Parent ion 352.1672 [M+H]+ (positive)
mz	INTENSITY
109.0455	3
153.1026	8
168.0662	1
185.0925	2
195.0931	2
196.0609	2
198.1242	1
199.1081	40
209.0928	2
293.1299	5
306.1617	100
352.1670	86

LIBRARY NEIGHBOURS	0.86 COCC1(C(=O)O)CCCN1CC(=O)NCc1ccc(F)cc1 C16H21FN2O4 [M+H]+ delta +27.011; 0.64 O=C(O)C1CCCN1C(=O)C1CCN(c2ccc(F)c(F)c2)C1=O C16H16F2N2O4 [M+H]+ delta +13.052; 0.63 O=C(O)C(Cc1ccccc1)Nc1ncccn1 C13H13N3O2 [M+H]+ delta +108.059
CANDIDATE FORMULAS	C17H22FN3O4 (+1.4 ppm), C11H24F3N3O6 (-5.1 ppm), C18H23F2N3S (+5.3 ppm), C9H23F2N5O7 (+9.6 ppm); 50 CHNOPSFCl formulas within 10 ppm
FORMULA	C17H22FN3O4
NEUTRAL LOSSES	CH2O2 (formic acid (or H2O + CO)) to 306.1617
DIAGNOSTIC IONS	109.0455 = fluorobenzyl
SMILES	CNC(=O)C1CCC(C(=O)O)N(CC(=O)NCc2ccc(F)cc2)C1
INSTRUMENT	Bruker timsTOF Pro 2
COLLISION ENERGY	20 eV
CCS	185.4
